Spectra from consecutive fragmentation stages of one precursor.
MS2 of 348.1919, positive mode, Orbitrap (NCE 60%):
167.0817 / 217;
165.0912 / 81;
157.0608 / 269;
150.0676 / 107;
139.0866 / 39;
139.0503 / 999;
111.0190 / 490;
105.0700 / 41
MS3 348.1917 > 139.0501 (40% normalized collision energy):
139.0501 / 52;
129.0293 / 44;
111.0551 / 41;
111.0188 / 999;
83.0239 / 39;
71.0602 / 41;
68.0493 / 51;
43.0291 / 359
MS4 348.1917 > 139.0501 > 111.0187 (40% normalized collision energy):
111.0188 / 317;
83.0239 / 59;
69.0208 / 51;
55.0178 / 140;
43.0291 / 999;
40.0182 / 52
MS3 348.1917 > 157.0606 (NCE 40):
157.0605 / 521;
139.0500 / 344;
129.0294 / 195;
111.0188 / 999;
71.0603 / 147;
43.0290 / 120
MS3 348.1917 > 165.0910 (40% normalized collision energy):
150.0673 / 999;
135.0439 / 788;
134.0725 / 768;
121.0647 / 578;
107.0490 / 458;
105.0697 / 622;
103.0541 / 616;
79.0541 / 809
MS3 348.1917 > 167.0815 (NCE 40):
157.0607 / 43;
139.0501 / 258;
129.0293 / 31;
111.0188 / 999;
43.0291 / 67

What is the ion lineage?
C18H26N3O4+ -(C12H19NO2)-> C6H7N2O2+ -(C2H4)-> C4H3N2O2+
C18H26N3O4+ -(C8H13N3O2)-> C10H13O2+
C18H26N3O4+ -(C10H15NO2)-> C8H11N2O2+
{"adduct": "[M+H]+", "formula": "C18H25N3O4", "smiles": "CCOc1nn(CC)cc1C(=O)NCCc1ccc(OC)c(OC)c1"}
